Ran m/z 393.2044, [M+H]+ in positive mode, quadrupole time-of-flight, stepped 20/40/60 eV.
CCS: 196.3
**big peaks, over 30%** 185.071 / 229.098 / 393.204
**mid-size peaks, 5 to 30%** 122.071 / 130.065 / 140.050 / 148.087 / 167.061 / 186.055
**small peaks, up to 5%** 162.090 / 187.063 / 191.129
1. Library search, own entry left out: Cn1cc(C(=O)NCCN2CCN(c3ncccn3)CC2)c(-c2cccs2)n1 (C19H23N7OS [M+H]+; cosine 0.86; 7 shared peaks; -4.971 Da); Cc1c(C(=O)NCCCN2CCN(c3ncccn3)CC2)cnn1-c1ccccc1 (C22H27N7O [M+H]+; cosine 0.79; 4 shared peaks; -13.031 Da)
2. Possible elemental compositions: C14H30F2N2O8 (+0.3 ppm), C13H26ClFN10O (+1.9 ppm), C21H24N6O2 (+2.7 ppm), C17H32ClF3O4 (+7.7 ppm), C12H31F2N6O2PS (+9.3 ppm); 85 CHNOPSFCl formulas within 10 ppm
3. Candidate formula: C21H24N6O2
4. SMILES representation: Cc1c(C(=O)NCCN2CCN(c3ncccn3)CC2)c(O)nc2ccccc12
